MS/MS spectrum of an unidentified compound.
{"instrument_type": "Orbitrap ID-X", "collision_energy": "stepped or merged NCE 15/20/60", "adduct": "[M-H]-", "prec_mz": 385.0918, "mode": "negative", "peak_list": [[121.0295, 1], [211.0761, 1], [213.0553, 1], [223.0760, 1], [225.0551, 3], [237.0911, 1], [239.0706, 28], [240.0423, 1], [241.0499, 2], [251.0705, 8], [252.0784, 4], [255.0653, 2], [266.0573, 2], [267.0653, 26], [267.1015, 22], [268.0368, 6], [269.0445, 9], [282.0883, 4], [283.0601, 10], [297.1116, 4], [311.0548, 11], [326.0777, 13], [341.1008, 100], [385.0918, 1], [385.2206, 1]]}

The [M-H]- assignment implies a neutral mass of 385.0918 + 1.0073 = 386.0991 Da.
My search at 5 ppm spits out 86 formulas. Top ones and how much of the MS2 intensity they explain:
C14H19N4O7P -0.2 ppm, 100%
C11H17F3N6O4S +1.7 ppm, 99%
C20H18O8 -2.8 ppm, 100%
Rather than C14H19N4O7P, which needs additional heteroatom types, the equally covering C20H18O8 is selected (-2.8 ppm, RDBE 12).
Annotated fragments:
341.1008 C19H17O6-, loss of carbon dioxide (CO2)
326.0777 C18H14O6-, loss of C2H3O2
311.0548 C17H11O6-, loss of C3H6O2 (methyl acetate or propionic acid)
283.0601 C16H11O5-, loss of C4H6O3
267.1015 C17H15O3-, loss of C3H2O5
267.0653 C16H11O4-, loss of C4H6O4
239.0706 C15H11O3-, loss of C5H6O5
For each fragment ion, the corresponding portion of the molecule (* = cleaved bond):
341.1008 *CC1OC(=O)C=C1c1c(OC)cc(-c2ccc(O)cc2)c(OC)c1O
326.0777 *C1OC(=O)C=C1c1c(OC)cc(-c2ccc(O)cc2)c(OC)c1O
Chemotaxonomic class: Benzene and substituted derivatives / Biphenyls and derivatives
Identified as Terphenolide (C20H18O8); SMILES: C1(CC(=O)O)OC(=O)C=C1c1c(OC)cc(-c2ccc(O)cc2)c(OC)c1O
